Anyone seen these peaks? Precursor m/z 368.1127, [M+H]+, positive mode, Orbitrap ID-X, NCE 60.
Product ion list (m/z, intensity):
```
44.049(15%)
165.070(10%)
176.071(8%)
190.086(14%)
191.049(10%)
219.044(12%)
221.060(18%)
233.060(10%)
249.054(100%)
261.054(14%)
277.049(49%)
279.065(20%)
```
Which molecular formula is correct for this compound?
C20H17NO6
What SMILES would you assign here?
CN1CCc2cc3c(cc2C1C1OC(=O)c2c1ccc1c2OCO1)OCO3
Name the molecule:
bicuculline
Family-level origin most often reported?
Papaveraceae
